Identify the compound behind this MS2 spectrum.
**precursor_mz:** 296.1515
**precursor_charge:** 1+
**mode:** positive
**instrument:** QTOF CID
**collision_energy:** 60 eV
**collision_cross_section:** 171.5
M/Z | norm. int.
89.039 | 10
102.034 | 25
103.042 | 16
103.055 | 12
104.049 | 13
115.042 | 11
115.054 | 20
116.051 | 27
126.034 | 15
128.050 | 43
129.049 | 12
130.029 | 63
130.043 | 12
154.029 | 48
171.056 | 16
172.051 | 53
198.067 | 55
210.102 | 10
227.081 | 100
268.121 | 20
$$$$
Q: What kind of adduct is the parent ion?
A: [M+H]+
Q: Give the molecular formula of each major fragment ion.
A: 268.121 C14H14N5O+, 227.081 C11H9N5O+, 171.056 C10H7N2O+, 154.029 C10H4NO+, 130.029 C8H4NO+
Q: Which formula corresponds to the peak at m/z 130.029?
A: C8H4NO+
Q: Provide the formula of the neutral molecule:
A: C16H17N5O
Q: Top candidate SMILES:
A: CCn1nc(-c2nnc3n2CCCC3)c2ccccc2c1=O
